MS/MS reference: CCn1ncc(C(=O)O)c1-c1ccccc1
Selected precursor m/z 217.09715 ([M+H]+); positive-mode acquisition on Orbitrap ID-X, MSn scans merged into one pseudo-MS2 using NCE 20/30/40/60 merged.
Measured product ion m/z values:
217.09690 [0.912] [C12H13N2O2+]
173.10729 [0.438] [C11H13N2+]
171.09152 [0.161] [C11H11N2+]
171.05527 [1.000] [C10H7N2O+]
145.07590 [0.504] [C9H9N2+]
144.04428 [0.283]
116.04934 [0.171]
95.04902 [0.240]
